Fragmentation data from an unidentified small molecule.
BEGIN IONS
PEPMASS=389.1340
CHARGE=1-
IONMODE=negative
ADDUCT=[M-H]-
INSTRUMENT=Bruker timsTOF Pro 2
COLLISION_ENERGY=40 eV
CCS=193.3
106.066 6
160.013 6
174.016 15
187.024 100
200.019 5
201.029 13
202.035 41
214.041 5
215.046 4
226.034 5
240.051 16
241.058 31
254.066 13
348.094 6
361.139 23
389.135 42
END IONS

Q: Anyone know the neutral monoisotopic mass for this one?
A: 390.1416
Q: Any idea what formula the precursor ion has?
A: C18H16F3N6O-
Q: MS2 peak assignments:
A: 361.139 C17H16F3N6-; 202.035 C6H3F3N5-; 187.024 C6H2F3N4-
Q: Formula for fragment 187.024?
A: C6H2F3N4-
Q: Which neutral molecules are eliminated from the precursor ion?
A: CO (carbon monoxide) to 361.139
Q: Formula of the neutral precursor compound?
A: C18H17F3N6O
Q: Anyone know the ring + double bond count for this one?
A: 12
Q: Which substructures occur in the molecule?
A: lactam; benzene ring; pyrimidine; trifluoromethyl
Q: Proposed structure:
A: Cc1ccc(N2CCCC(Nc3cc(C(F)(F)F)nc4ncnn34)C2=O)cc1
